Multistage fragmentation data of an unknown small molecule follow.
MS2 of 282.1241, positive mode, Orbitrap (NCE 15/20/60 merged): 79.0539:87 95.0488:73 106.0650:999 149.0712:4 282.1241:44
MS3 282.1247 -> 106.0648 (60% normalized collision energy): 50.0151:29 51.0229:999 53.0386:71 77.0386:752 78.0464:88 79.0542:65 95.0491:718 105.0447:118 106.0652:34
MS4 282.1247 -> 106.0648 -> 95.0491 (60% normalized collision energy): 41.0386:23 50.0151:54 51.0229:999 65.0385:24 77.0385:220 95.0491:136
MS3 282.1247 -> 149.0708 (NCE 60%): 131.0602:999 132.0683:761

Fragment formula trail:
C16H16N3O2+ -(C9H8N2O2)-> C7H8N+
C16H16N3O2+ -(C8H7NO)-> C8H9N2O+
{"adduct": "[M+H]+", "formula": "C16H15N3O2", "smiles": "O=C1CN(C(=O)CNc2ccccc2)c2ccccc2N1", "name": "4-{(phenylamino)acetyl}-3,4-dihydroquinoxalin-2(1h)-one"}
